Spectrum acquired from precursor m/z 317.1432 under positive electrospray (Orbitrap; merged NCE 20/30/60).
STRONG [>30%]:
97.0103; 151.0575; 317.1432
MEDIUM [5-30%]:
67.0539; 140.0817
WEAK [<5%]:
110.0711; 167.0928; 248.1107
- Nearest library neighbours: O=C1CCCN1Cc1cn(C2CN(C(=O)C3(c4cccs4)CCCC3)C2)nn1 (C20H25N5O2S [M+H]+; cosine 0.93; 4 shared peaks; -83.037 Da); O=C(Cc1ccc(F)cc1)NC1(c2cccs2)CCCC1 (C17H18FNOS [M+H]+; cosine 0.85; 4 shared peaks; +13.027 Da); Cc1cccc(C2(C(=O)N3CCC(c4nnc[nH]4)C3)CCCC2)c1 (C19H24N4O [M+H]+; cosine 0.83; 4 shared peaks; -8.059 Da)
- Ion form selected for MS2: [M+H]+
- Neutral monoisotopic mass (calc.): 316.1358
- Possible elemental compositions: C10H19F3N4O4 (+0.3 ppm), C16H20N4OS (+0.4 ppm), C8H22ClFN8S (-0.5 ppm), C11H20F4N4S (+4.6 ppm); 22 CHNOPSFCl formulas within 5 ppm
- Elemental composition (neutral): C16H20N4OS
- Identify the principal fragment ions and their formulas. 248.1107 C14H18NOS+; 167.0928 C7H11N4O+; 151.0575 C9H11S+; 97.0103 C5H5S+; 67.0539 C5H7+
- Structure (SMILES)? O=C(N1CC(Cn2cncn2)C1)C1(c2cccs2)CCCC1
